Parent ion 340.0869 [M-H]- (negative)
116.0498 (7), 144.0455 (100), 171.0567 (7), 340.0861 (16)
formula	C16H15N5O2S
groups	amide; benzene ring
smiles	c1cccc(-n2ccc(=O)c(C(=O)Nc3nnc(CCC)s3)n2)c1
name	4-oxo-1-phenyl-N-(5-propyl-1,3,4-thiadiazol-2-yl)-1,4-dihydropyridazine-3-carboxamide
instrument	Bruker timsTOF Pro 2
collision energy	stepped 20/40/60 eV
ccs	192.7
